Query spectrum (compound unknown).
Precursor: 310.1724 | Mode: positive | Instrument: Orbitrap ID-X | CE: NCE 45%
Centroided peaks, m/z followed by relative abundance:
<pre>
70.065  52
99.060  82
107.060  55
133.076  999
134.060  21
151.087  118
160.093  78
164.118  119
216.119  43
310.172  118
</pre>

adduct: [M+H]+
formula: C16H21F2N3O
smiles: CN(C(=O)C1CCC(F)(F)CC1)C1CN(c2ccccn2)C1
